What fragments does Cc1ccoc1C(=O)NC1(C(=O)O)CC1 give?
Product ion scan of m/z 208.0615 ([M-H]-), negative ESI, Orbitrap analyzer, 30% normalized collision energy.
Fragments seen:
|mass|relative abundance|
|-----|-----|
|40.0188|9|
|41.0028|21|
|41.9981|15|
|52.0188|9|
|54.0344|36|
|55.0184|15|
|63.0235|5|
|70.0293|13|
|81.0341|68|
|82.0293|28|
|83.0497|20|
|122.0368|19|
|123.0447|100|
|126.0191|7|
|164.0711|25|
|208.0610|67|
